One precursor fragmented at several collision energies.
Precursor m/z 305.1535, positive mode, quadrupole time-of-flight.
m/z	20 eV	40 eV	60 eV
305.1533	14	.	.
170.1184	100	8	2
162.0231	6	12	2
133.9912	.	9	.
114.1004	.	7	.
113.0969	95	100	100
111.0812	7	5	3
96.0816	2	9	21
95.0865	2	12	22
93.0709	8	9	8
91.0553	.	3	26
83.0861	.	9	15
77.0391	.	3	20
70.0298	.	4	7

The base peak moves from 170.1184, C9H16NO2+, at the lowest energy to 113.0969, C7H13O+, at the highest.
Adduct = [M+H]+
Fragments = 170.1184 C9H16NO2+, 162.0231 C5H8NO3S+, 113.0969 C7H13O+, 96.0816 C6H10N+, 95.0865 C7H11+, 83.0861 C6H11+
Formula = C13H24N2O4S
Smiles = C(CC1CCOCC1)N(C)C(=O)N1CCS(=O)(=O)CC1
